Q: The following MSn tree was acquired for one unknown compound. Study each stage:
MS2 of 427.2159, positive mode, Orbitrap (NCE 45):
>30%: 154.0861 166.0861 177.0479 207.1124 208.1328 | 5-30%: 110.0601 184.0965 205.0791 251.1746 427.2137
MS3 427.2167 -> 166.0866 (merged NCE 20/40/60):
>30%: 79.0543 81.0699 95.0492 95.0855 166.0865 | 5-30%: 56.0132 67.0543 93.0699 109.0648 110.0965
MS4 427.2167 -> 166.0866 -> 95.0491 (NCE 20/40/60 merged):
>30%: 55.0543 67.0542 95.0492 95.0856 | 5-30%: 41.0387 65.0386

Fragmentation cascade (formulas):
C23H31N4O2S+ -(C14H19N3S)-> C9H12NO2+ -(C3H5NO)-> C6H7O+
Q: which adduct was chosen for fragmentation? [M+H]+
Best-fit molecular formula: C23H30N4O2S
To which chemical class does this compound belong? Organoheterocyclic compounds > Diazinanes > Piperazines
Proposed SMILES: C(CCCN1CCN(c2nsc3ccccc23)CC1)N1C(=O)C2CCCCC2C1=O
Best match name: Perospirone
